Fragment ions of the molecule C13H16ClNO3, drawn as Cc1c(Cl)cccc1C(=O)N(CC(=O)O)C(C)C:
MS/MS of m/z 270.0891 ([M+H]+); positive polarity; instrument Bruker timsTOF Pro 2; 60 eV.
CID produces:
153.0106/28 (C8H6ClO+)
125.0158/1000 (C7H6Cl+)
99.0000/281
90.0464/141 (C7H6+)
89.0389/447 (C7H5+)
